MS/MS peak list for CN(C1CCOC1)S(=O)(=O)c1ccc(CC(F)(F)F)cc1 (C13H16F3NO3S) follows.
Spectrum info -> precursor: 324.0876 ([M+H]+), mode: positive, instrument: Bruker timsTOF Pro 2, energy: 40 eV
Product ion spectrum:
70.066	2
71.050	11
72.046	5
82.065	3
84.079	5
109.045	55
139.036	28
147.036	3
159.042	100
162.057	3
173.057	3
177.055	4
187.048	57
207.008	3
223.001	3
223.006	5
